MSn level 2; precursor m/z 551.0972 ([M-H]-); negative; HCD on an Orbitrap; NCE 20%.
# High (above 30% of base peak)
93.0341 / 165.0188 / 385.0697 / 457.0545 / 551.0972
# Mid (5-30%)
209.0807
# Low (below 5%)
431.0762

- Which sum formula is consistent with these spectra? C31H20O10
- Assign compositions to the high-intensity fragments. 457.0545 C25H13O9-; 431.0762 C24H15O8-; 385.0697 C23H13O6-; 93.0341 C6H5O-
- Name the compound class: Biflavonoids and polyflavonoids
- Proposed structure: c1(O)cc(O)c(-c2c(-c3ccc(O)cc3)oc3cc(OC)cc(O)c3c2=O)c2oc(-c3ccc(O)cc3)cc(=O)c12
